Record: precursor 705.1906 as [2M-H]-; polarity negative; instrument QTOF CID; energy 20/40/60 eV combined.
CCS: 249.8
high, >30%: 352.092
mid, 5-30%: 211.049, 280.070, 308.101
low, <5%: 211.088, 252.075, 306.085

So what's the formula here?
C16H14F3N3O3
Report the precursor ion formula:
C32H27F6N6O6-
Which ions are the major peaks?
352.092 C16H13F3N3O3-, 211.088 C13H11N2O-, 211.049 C10H6F3N2-
Proposed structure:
O=C(O)C1CCCN1C(=O)c1ccc(-n2ccc(C(F)(F)F)n2)cc1
Known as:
1-{4-[3-(trifluoromethyl)-1H-pyrazol-1-yl]benzoyl}pyrrolidine-2-carboxylic acid
